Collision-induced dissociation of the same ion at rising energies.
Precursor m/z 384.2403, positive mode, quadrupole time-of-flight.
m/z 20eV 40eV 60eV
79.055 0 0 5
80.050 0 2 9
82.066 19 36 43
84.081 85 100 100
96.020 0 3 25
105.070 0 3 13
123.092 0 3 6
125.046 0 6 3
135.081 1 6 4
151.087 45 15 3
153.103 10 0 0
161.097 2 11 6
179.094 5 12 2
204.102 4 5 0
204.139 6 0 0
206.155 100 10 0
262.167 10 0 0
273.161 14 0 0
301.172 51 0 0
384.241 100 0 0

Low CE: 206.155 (C13H20NO+) most intense. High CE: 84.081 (C5H10N+) most intense.
Precursor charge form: [M+H]+
Which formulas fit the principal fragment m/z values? 262.167 C13H20N5O+; 206.155 C13H20NO+; 179.094 C8H11N4O+; 161.097 C11H13O+; 105.070 C8H9+; 96.020 C3H2N3O+; 84.081 C5H10N+; 82.066 C5H8N+
Chemical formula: C21H29N5O2
Molecular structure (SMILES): Cc1ccc(OC2CCN(C(=O)c3cn(C4CCNCC4)nn3)CC2)cc1C
